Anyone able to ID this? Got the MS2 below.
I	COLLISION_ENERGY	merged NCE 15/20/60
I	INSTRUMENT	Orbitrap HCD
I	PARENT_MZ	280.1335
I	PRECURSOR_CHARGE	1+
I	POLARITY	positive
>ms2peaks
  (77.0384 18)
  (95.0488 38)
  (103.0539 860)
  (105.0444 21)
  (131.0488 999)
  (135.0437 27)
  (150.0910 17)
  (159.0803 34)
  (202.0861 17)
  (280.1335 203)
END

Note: [M+H-H2O]+ assumed; M = 280.1335 + 17.0033 = 297.1368 Da.
13 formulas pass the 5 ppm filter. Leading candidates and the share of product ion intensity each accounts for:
C18H19NO3 +1.0 ppm, 99%
C8H17F2N7O3 +2.3 ppm, 55%
C15H20FNO4 -2.9 ppm, 99%
C13H20ClN5O +3.9 ppm, 96%
C12H20N5O2P +4.5 ppm, 98%
Tied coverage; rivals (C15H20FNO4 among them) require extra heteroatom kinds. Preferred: C18H19NO3, +1.0 ppm, RDBE 10.
Going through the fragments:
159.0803 C11H11O+, loss of C7H7NO
131.0488 C9H7O+, loss of C9H11NO
103.0539 C8H7+, loss of C10H11NO2
95.0488 C6H7O+, loss of C12H11NO
Product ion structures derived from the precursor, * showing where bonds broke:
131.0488 *C(=O)C=Cc1ccccc1
103.0539 *C=Cc1ccccc1
95.0488 *Oc1ccc(*)cc1
Identity: (-)-aegeline, C18H19NO3, structure COc1ccc(C(O)CNC(=O)C=Cc2ccccc2)cc1.
Compound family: Cinnamic acids and derivatives / Cinnamic acid amides
Which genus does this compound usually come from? Aegle
